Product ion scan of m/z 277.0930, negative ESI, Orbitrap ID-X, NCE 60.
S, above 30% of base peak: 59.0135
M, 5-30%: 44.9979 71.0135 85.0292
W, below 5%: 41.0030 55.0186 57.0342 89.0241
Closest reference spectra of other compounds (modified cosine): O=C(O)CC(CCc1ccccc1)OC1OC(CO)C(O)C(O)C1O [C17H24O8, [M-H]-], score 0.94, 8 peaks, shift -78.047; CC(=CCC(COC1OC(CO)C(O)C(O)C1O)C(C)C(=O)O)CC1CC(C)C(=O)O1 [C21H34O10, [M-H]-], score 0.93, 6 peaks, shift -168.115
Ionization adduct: [M-H]-
Formula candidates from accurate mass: C7H14F4N4O3 (+0.3 ppm), C11H18O8 (+0.4 ppm), C13H15FN4S (+0.5 ppm), C12H17ClF2N2O (+1.9 ppm), C9H18ClF3N2O2 (-2.2 ppm); 13 CHNOPSFCl formulas within 5 ppm
Which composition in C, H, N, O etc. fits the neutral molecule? C11H18O8
Structure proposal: C=C(CCOC1OC(CO)C(O)C(O)C1O)C(=O)O
Compound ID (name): Securiterpenoside
